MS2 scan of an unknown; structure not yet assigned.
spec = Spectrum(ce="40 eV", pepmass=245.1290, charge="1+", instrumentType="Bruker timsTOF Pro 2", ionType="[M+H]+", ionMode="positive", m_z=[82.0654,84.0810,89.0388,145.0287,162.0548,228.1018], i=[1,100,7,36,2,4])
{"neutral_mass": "244.1212", "precursor_ion": "C14H17N2O2+", "neutral_losses": "H3N (ammonia) to 228.1018", "formula": "C14H16N2O2", "smiles": "O=C(NC1CCCNC1)c1cc2ccccc2o1", "name": "N-(piperidin-3-yl)-1-benzofuran-2-carboxamide"}
